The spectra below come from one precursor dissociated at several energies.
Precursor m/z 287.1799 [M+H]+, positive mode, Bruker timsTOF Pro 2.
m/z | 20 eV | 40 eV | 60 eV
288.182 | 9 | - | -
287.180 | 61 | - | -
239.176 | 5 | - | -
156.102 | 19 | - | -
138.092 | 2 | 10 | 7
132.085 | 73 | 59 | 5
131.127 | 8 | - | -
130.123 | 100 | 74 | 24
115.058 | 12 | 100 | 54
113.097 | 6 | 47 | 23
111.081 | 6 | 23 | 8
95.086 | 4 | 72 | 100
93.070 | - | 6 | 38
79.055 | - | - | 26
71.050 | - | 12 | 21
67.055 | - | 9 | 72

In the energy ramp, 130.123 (C7H16NO+) starts as the base peak and 95.086 (C7H11+) ends as it.
Question: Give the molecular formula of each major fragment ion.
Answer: 156.102 C8H14NO2+, 138.092 C8H12NO+, 132.085 C6H14NS+, 130.123 C7H16NO+, 115.058 C6H11S+, 113.097 C7H13O+, 111.081 C7H11O+, 95.086 C7H11+
Question: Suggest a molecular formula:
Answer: C14H26N2O2S
Question: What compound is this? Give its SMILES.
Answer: CSC1CCC(NC(=O)NCCC2CCCCO2)C1
